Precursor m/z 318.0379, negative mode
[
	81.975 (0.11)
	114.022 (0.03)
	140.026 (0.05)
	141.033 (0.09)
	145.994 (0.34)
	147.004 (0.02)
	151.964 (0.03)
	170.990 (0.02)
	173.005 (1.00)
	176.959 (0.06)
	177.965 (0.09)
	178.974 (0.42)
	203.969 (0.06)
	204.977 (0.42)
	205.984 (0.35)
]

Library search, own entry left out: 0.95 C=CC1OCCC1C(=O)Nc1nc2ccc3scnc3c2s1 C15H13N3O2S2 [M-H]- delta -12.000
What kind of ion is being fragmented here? [M-H]-
Mass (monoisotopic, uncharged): 319.0449
What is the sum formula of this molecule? C14H13N3O2S2
Determine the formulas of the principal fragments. 205.984 C8H4N3S2-, 203.969 C8H2N3S2-
Report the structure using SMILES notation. O=C(CC1CCCO1)Nc1nc2ccc3scnc3c2s1
What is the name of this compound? N-{3,10-dithia-5,12-diazatricyclo[7.3.0.0,2,6]dodeca-1(9),2(6),4,7,11-pentaen-4-yl}-2-(oxolan-2-yl)acetamide
Instrument: Bruker timsTOF Pro 2
Energy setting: 60 eV
CCS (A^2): 188.1
